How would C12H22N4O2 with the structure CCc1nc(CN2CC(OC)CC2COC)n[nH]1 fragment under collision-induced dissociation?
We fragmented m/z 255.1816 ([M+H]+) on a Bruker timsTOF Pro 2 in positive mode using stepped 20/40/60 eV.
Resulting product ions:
s [above 30% of base peak]: 255.182 / 223.156 / 158.118 / 191.130
m [5-30%]: 110.072 / 94.066 / 182.117 / 98.068
Ion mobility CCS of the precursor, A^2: 157.8
